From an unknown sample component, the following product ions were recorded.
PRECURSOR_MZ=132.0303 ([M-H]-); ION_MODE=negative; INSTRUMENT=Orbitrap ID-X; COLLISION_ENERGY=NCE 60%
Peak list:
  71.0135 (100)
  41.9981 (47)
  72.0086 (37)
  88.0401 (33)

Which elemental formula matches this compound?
C4H7NO4
Give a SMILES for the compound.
NC(CC(=O)O)C(=O)O
